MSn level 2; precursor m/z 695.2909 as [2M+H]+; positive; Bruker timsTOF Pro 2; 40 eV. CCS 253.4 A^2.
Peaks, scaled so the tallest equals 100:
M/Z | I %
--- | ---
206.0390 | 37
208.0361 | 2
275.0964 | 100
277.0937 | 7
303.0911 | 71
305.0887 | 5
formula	C16H21N5O2S
fragments	303.0911 C14H15N4O2S+; 275.0964 C13H15N4OS+; 206.0390 C9H8N3OS+
groups	amide, pyrrolidine, pyrazole, thiazole
smiles	CCc1csc(-n2cc(C(=O)N3CCCC3C(=O)N(C)C)cn2)n1
